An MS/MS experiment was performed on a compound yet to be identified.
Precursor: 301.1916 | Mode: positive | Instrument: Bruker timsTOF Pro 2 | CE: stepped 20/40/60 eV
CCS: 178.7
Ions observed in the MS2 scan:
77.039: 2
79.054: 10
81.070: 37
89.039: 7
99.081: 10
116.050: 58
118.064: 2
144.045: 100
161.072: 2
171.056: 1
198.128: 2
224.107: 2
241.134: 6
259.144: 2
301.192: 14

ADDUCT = [M+H]+
NEUTRAL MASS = 300.1838
PRECURSOR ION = C18H25N2O2+
FRAGMENTS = 144.045 C9H6NO+, 116.050 C8H6N+, 81.070 C6H9+
FORMULA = C18H24N2O2
RDBE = 8
GROUPS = amide; benzene ring; indole
SMILES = O(C(C)C)C1CC(NC(=O)c2cccc3cc[nH]c23)C1(C)C
